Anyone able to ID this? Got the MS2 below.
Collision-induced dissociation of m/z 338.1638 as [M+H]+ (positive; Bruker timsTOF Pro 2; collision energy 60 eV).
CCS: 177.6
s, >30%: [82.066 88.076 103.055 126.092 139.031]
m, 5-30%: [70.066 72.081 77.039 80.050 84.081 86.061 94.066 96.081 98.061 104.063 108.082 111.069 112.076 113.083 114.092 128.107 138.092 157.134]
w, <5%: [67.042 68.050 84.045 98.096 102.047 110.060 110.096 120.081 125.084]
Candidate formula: C17H24ClN3O2
Canonical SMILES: Cc1ccc(Cl)cc1CNC(=O)N1CCC2OCCN(C)C2C1
